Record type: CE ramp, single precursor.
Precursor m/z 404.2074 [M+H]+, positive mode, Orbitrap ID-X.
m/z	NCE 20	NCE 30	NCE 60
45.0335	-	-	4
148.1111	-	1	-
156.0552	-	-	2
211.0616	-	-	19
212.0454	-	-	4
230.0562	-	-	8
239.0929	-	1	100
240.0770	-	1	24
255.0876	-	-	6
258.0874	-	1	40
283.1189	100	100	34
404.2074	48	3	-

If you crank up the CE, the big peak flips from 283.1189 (C15H15N4O2+) to 239.0929 (C13H11N4O+).
1. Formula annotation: C23H25N5O2
2. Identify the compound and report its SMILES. CCN(CCNC(=O)c1cc2c(=O)n(CC)c3ccccc3n2n1)c1ccccc1
3. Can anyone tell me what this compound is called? 5-ETHYL-N-{2-[ETHYL(PHENYL)AMINO]ETHYL}-4-OXO-4H,5H-PYRAZOLO[1,5-A]QUINOXALINE-2-CARBOXAMIDE
